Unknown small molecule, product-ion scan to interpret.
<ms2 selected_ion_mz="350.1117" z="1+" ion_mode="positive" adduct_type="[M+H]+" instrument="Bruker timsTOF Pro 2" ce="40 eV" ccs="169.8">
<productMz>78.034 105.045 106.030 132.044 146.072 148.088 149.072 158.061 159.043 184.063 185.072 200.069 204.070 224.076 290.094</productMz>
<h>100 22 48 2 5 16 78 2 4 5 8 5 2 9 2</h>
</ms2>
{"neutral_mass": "349.1038", "precursor_ion": "C17H15F3N3O2+", "fragments": "200.069 C10H9F3N+; 184.063 C11H8N2O+; 159.043 C8H6F3+; 146.072 C8H8N3+; 78.034 C5H4N+", "formula": "C17H14F3N3O2", "rdbe": "11", "groups": "amide, lactam, benzene ring, pyridine, piperazine, trifluoromethyl", "smiles": "O=C1NCCN(C(=O)c2ccccn2)C1c1ccccc1C(F)(F)F"}
